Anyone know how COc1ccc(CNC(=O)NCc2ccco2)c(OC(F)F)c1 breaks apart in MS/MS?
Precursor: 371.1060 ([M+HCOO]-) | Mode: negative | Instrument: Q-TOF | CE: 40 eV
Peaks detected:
- +++ [30-100%]: 152.0719
- ++ [5-30%]: 137.0484 176.0837
- + [0-5%]: 275.0993
Ion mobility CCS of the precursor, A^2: 182.8
